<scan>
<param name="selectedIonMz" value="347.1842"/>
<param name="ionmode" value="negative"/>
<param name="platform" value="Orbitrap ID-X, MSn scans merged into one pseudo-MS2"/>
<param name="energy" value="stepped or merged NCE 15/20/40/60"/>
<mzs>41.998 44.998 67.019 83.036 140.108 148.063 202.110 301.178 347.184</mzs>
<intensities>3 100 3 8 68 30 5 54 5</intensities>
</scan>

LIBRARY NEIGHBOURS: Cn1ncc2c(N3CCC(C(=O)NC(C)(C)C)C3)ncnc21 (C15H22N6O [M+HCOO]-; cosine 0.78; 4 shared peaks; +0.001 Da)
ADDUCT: [M+HCOO]-
FORMULA: C15H22N6O
PRECURSOR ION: C16H23N6O3-
FRAGMENTS: 301.178 C15H21N6O-; 202.110 C10H12N5-; 148.063 C6H6N5-; 140.108 C8H14NO-; 67.019 C4H3O-
NEUTRAL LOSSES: CH2O2 (formic acid from the adduct) to 301.178
SMILES: Cc1cc(N2CCC(C(=O)NC(C)(C)C)C2)n2ncnc2n1
